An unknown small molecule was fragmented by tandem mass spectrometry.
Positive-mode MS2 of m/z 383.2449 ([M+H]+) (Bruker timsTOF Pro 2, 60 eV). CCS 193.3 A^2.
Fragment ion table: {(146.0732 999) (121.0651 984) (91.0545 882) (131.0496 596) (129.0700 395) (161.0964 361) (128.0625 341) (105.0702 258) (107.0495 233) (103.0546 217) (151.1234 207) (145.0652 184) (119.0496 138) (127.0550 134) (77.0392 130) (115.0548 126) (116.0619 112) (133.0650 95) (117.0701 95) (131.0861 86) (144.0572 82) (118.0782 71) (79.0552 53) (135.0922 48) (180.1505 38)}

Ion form [M+H]+; neutral M computed as 383.2449 - 1.0073 = 382.2376.
formula_candidates=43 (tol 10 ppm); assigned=C22H30N4O2; error=+2.0 ppm; rdbe=10
MS2 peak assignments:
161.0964 C11H13O+, loss of C11H18N4O
146.0732 C8H8N3+, loss of C14H23NO2
131.0496 C9H7O+, loss of C13H24N4O
129.0700 C10H9+, loss of C12H22N4O2
128.0625 C10H8+, loss of C12H23N4O2
121.0651 C8H9O+, loss of C14H22N4O
107.0495 C7H7O+, loss of C15H24N4O
105.0702 C8H9+, loss of C14H22N4O2
91.0545 C7H7+, loss of C15H24N4O2; benzyl/tropylium
Cleavage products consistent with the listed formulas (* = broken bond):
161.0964 *C(c1ccc(OC)cc1)C1CC1
129.0700 *c1ccc(C(*)C2CC2)cc1
128.0625 *c1ccc(C(*)C2CC2)cc1
121.0651 *C(*)c1ccc(OC)cc1
Our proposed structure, COc1ccc(C(NC(=O)N2CCc3c(nc(C(C)C)n3C)C2)C2CC2)cc1, matches the formula C22H30N4O2.
